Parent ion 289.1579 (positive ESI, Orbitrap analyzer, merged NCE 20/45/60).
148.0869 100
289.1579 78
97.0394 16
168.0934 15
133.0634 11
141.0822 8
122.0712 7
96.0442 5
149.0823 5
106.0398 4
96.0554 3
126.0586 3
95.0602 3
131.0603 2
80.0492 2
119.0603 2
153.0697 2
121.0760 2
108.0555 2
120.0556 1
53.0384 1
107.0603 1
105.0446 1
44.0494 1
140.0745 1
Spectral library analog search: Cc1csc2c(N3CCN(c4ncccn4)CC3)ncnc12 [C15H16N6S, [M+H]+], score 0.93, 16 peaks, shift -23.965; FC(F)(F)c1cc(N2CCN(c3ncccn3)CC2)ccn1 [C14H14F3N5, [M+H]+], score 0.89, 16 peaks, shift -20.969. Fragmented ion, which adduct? [M+H]+. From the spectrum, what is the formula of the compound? C14H17FN6. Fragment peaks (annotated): 168.0934 C8H11FN3+, 148.0869 C8H10N3+, 122.0712 C6H8N3+. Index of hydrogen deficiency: 9. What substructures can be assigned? piperazine, pyrimidine, aryl fluoride. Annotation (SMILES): CCc1ncnc(N2CCN(c3ncccn3)CC2)c1F. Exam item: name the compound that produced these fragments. 4-ethyl-5-fluoro-6-[4-(pyrimidin-2-yl)piperazin-1-yl]pyrimidine.
